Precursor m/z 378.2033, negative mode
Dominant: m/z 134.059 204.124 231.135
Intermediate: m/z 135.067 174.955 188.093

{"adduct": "[M-H]-", "neutral_mass": "379.2121", "formula": "C20H25N7O", "fragments": "231.135 C11H15N6-, 204.124 C10H14N5-, 134.059 C6H6N4-", "smiles": "CCc1ccc(NC(=O)N2CCN(c3cnn4c(CC)nnc4c3)CC2)cc1", "name": "4-{3-ETHYL-[1,2,4]TRIAZOLO[4,3-B]PYRIDAZIN-7-YL}-N-(4-ETHYLPHENYL)PIPERAZINE-1-CARBOXAMIDE", "instrument": "Orbitrap ID-X", "collision_energy": "NCE 30"}
